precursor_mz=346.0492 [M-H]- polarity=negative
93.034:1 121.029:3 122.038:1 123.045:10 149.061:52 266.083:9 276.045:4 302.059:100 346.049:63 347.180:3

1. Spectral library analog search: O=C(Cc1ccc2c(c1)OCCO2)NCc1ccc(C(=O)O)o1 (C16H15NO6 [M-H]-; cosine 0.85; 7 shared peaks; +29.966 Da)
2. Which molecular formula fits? C17H14ClNO5
3. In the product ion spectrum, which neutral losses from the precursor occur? CO2 (carbon dioxide) to 302.059
4. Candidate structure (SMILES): c1(C(=O)O)cc(Cl)cc(NC(=O)Cc2ccc3c(c2)OCCO3)c1
5. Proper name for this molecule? 3-chloro-5-[2-(2,3-dihydro-1,4-benzodioxin-6-yl)acetamido]benzoic acid
6. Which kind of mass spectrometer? Bruker timsTOF Pro 2
7. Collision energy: 20/40/60 eV combined
8. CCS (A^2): 171.8
